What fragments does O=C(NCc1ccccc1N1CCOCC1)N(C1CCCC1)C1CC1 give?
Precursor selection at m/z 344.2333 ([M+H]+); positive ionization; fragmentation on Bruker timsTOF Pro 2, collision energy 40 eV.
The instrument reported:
LARGE (above 30% of base peak): [176.108 [C11H14NO+]]
MEDIUM (5-30%): [84.044 [C4H6NO+],118.066 [C8H8N+],146.097 [C10H12N+],148.113 [C10H14N+],164.108 [C10H14NO+]]
SMALL (below 5%): [69.070 [C5H9+],120.081 [C8H10N+],131.073 [C9H9N+],132.081 [C9H10N+],133.089 [C9H11N+],134.096 [C9H12N+],152.107 [C9H14NO+],219.113 [C12H15N2O2+]]
Ion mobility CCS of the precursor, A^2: 182.7
